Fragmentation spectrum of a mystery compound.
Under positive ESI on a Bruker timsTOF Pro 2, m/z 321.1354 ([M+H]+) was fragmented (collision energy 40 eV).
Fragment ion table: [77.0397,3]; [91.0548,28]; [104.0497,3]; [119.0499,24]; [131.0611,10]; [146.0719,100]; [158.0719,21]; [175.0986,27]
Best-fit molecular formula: C18H16N4O2
2D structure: O=C(NCc1nncn1-c1ccccc1)C1COc2ccccc21
